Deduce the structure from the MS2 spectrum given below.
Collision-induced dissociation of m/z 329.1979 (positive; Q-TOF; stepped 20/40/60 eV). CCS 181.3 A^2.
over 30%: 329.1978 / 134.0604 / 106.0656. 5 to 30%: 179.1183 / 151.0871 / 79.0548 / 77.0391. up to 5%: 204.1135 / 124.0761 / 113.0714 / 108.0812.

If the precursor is [M+H]+, then M = 329.1979 - 1.0073 = 328.1906 Da.
Formula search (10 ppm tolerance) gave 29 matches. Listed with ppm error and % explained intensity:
C15H25FN4O3 -1.4 ppm, 99%
C18H24N4O2 +2.1 ppm, 100%
C16H29N2O3P -2.9 ppm, 99%
C11H21FN10O +6.8 ppm, 100%
C15H28N4O2S -8.1 ppm, 99%
Parsimony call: C18H24N4O2 (+2.1 ppm, RDBE 9) beats C11H21FN10O, which covers the fragments equally but needs more heteroatom kinds.
Product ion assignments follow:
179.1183 C10H15N2O+, loss of C8H10N2O
151.0871 C8H11N2O+, loss of C10H14N2O
134.0604 C8H8NO+, loss of C10H17N3O
108.0812 C7H10N+, loss of C11H15N3O2
106.0656 C7H8N+, loss of C11H17N3O2
79.0548 C6H7+, loss of C12H18N4O2
77.0391 C6H5+, loss of C12H20N4O2
Give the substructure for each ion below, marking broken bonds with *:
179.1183 *C1CCC(Cc2nnc(CC)o2)C1
151.0871 *NC(=O)c1c(C)cncc1C
134.0604 *C(=O)c1c(C)cncc1C
108.0812 *c1c(C)cncc1C
The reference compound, CCc1nnc(CC2CCC(NC(=O)c3c(C)cncc3C)C2)o1, has the formula C18H24N4O2.
